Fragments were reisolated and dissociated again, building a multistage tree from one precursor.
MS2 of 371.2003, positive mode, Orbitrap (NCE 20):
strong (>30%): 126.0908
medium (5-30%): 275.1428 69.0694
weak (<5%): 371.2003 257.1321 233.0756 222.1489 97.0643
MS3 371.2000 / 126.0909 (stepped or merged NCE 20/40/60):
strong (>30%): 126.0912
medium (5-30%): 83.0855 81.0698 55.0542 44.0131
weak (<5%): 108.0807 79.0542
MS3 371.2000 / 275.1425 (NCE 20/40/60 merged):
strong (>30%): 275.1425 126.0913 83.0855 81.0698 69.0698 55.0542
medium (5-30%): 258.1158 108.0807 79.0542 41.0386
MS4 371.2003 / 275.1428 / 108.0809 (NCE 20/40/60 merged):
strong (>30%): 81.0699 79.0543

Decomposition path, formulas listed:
C18H31N2O4S+, minus C11H19NO3S gives C7H12NO+
C18H31N2O4S+, minus C6H8O gives C12H23N2O3S+, minus C5H13NO3S gives C7H10N+
Determine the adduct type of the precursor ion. [M+H]+
Which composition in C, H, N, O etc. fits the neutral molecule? C18H30N2O4S
Proposed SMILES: O=C(NC1CCC(C(=O)NS(=O)(=O)CC2CCC2)CC1)C1CCCC1
